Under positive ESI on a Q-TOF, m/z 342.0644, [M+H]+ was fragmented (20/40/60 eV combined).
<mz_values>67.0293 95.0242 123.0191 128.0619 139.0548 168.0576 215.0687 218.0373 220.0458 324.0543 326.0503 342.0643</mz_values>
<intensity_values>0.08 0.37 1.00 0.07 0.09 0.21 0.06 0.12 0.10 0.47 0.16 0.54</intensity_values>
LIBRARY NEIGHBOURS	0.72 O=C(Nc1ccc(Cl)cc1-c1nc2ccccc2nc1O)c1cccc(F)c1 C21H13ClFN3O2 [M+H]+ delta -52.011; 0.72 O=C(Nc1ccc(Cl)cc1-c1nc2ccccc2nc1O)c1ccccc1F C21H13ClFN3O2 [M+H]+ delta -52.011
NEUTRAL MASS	341.0567
FORMULA	C17H12ClN3O3
FRAGMENTS	324.0543 C17H11ClN3O2+; 218.0373 C12H9ClNO+; 139.0548 C11H7+; 123.0191 C5H3N2O2+; 95.0242 C4H3N2O+; 67.0293 C3H3N2+
SMILES	c1cc(Oc2cccc(Cl)c2)ccc1NC(=O)c1ccc(=O)[nH]n1
